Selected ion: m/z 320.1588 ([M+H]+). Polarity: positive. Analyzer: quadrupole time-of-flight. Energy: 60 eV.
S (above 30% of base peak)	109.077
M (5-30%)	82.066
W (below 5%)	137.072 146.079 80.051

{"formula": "C14H20F3N3O2", "rdbe": "5", "groups": "amide, alcohol, pyrazole, trifluoromethyl", "name": "2-(1,5-dimethyl-1H-pyrazol-4-yl)-1-[4-hydroxy-4-(trifluoromethyl)azepan-1-yl]ethan-1-one", "smiles": "Cc1c(CC(=O)N2CCCC(O)(C(F)(F)F)CC2)cnn1C"}
